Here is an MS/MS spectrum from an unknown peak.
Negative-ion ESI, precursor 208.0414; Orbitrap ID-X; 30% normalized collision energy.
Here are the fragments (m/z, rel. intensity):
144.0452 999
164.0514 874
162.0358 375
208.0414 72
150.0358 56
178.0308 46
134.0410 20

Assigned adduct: [M-H]-. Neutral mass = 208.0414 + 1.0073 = 209.0487 Da.
For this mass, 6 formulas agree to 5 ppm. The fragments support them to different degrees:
C7H13Cl2N3 +0.1 ppm, 0%
C10H8FNO3 -0.7 ppm, 100%
C5H9ClFN5O +3.4 ppm, 42%
C13H7NO2 +4.8 ppm, 42%
Flag: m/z 134.0410 has no C13H7NO2-derived formula; C10H8FNO3 gives C8H5FN-.
C10H8FNO3 is favoured by the fragmentation data (-0.7 ppm; RDBE 7).
Reading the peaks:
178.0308 C9H5FNO2-, loss of formaldehyde (CH2O)
164.0514 C9H7FNO-, loss of carbon dioxide (CO2)
162.0358 C9H5FNO-, loss of formic acid (or H2O + CO) (CH2O2)
150.0358 C8H5FNO-, loss of C2H2O2
144.0452 C9H6NO-, loss of CHFO2
Substructure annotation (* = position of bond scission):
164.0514 *c1cc2c(cc1F)NC(=O)CC2
162.0358 *c1cc2c(cc1F)NC(=O)CC2
144.0452 *c1cc2c(cc1*)NC(=O)CC2
Conclusion: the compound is O=C1CCc2cc(C(=O)O)c(F)cc2N1, formula C10H8FNO3.
